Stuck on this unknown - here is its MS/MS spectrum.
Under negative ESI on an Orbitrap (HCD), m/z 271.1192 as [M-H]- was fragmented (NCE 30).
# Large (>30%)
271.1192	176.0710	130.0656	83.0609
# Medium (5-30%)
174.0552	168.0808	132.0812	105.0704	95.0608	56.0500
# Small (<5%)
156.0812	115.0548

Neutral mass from [M-H]-: 271.1192 + 1.0073 = 272.1265 Da.
Mass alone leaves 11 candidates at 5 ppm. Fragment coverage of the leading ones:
C9H17ClN8 0.0 ppm, 51%
C14H16N4O2 -3.1 ppm, 100%
C6H18ClFN8O -4.2 ppm, 53%
C7H21FN6S2 +4.3 ppm, 47%
Taking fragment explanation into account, C14H16N4O2 ranks highest (-3.1 ppm; RDBE 9).
Consistent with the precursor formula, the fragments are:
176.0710 C10H10NO2-, loss of C4H5N3
174.0552 C10H8NO2-, loss of C4H7N3
132.0812 C9H10N-, loss of C5H5N3O2
130.0656 C9H8N-, loss of C5H7N3O2
115.0548 C9H7-, loss of C5H8N4O2
105.0704 C8H9-, loss of C6H6N4O2
56.0500 C3H6N-, loss of C11H9N3O2
Our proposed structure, Cn1cc(CN2Cc3ccccc3CC2C(=O)O)nn1, matches the formula C14H16N4O2.
